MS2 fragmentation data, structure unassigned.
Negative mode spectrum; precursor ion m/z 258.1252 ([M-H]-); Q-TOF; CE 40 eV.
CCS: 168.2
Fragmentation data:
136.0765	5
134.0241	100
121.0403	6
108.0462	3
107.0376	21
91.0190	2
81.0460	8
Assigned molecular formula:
C14H17N3O2
SMILES:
CCOc1cccc(NC(=O)Cn2cc(C)cn2)c1
